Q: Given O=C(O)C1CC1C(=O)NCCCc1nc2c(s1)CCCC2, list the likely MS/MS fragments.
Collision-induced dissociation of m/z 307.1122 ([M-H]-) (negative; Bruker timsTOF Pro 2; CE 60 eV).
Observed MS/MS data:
# s (above 30% of base peak)
84.046 [C4H6NO-]
# m (5-30%)
110.024 [C5H4NO2-], 136.076 [C8H10NO-], 138.039 [C7H8NS-], 152.054 [C8H10NS-], 195.098 [C10H15N2S-]
Ion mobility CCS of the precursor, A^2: 178.9
